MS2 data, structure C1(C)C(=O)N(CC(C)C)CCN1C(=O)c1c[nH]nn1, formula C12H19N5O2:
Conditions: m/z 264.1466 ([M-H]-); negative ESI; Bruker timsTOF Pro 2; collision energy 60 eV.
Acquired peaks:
strong (>30%): 65.998 95.012 108.033
medium (5-30%): 66.011 95.036 96.045 135.021
